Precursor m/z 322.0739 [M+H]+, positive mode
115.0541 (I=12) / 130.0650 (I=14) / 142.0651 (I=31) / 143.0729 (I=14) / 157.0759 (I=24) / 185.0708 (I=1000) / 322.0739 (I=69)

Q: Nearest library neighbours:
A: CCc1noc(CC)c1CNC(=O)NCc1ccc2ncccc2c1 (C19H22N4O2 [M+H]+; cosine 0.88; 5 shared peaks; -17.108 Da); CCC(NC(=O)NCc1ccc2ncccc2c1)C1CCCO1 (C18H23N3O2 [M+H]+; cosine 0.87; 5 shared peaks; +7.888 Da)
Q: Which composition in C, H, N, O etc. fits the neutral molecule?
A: C18H12ClN3O
Q: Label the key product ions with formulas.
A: 142.0651 C10H8N+
Q: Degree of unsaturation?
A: 14
Q: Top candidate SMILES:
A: Cc1cc(-c2nnc(-c3cccc(Cl)c3)o2)c2ccccc2n1
Q: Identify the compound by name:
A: 4-[5-(3-chlorophenyl)-1,3,4-oxadiazol-2-yl]-2-methylquinoline
Q: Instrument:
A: Orbitrap ID-X
Q: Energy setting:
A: NCE 45
